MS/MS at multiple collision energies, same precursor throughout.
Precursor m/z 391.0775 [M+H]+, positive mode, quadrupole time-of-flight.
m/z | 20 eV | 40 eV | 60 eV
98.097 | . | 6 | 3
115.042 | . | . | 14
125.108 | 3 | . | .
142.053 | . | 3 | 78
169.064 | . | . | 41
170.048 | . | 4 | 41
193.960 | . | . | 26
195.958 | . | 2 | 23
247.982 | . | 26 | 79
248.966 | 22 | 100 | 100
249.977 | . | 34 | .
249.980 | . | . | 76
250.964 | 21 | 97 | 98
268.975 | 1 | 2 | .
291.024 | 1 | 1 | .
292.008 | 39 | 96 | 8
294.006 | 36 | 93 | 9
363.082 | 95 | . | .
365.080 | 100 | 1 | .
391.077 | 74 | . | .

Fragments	363.082 C16H20BrN4O+, 292.008 C12H11BrN3O+, 249.977 C10H7BrN2O+, 248.966 C10H6BrN2O+, 247.982 C10H7BrN3+, 170.048 C10H6N2O+, 142.053 C9H6N2+, 115.042 C8H5N+
Formula	C17H19BrN4O2
Smiles	c1cc(Br)ccc1-n1cnc(C(=O)N2CCNC(=O)C2C(C)C)c1
Name	4-[1-(4-bromophenyl)-1H-imidazole-4-carbonyl]-3-(propan-2-yl)piperazin-2-one
